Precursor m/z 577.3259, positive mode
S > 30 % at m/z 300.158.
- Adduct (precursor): [2M+Na]+
- Determine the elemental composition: C16H23NO3
- What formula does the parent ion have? C32H46N2NaO6+
- Total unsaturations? 6
- Instrument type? Bruker timsTOF Pro 2
- Which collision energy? 40 eV
- CCS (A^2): 241.0
